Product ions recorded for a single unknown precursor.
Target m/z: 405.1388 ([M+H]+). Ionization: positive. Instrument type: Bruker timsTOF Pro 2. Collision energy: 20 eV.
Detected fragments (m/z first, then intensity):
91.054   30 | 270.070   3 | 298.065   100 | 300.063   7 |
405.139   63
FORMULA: C22H20N4O2S
SMILES: CN(C(=O)CSc1nnc(-c2ccco2)n1Cc1ccccc1)c1ccccc1
